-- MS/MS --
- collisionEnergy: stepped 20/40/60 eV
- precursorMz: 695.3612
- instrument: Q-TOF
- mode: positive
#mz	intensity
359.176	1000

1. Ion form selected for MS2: [2M+Na]+
2. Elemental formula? C18H25FN2O3
